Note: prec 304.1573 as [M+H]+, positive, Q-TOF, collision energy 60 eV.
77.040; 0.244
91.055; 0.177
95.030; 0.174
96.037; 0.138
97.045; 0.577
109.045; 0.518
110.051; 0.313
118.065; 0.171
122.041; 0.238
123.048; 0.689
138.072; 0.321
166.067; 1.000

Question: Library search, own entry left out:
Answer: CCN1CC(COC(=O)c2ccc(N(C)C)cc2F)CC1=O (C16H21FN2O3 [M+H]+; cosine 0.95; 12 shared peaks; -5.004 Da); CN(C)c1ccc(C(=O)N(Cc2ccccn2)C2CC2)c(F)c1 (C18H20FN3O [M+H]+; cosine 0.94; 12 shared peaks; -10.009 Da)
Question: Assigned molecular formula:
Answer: C15H18FN5O
Question: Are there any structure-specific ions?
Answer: 109.045 = fluorobenzyl
Question: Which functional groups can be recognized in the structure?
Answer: amide; aniline nitrogen; benzene ring; aryl fluoride
Question: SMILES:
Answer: N(C)(C)c1ccc(C(=O)Nc2nnc(C)n2C2CC2)c(F)c1
Question: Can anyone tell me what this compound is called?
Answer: N-(4-cyclopropyl-5-methyl-4H-1,2,4-triazol-3-yl)-4-(dimethylamino)-2-fluorobenzamide
